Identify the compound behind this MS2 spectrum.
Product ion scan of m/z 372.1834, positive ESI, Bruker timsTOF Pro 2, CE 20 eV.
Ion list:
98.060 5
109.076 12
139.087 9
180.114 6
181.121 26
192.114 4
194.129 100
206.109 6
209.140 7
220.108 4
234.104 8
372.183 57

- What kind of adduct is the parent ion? [M+H]+
- Enter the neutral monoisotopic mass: 371.1758
- Can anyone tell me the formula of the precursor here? C19H23FN5O2+
- Elemental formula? C19H22FN5O2
- In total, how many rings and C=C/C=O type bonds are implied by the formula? 11
- Best-matching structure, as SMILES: CCn1cc(C2CN(Cc3nc(-c4ccc(F)c(C)c4)no3)CCO2)cn1
